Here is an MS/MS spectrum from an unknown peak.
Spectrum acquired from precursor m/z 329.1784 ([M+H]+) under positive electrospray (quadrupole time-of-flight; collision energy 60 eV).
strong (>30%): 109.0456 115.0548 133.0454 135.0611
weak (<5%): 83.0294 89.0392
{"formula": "C18H21FN4O", "smiles": "O=C(N1CCCC(Cn2cncn2)C1)C1(c2ccc(F)cc2)CC1"}
